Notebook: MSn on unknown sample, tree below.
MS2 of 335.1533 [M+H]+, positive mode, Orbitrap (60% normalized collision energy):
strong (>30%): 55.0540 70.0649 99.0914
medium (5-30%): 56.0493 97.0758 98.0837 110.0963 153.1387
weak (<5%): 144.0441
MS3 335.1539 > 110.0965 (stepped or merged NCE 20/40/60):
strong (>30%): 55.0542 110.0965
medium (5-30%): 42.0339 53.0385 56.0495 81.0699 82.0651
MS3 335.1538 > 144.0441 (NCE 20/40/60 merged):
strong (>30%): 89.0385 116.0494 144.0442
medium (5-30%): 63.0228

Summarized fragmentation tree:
C16H23N4O2S+ -(C9H11N3O2S)-> C7H12N+
Formula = C16H22N4O2S
Smiles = O=S1(=O)N=C(CN2CCN(CC3CC3)CC2)Nc2ccccc21
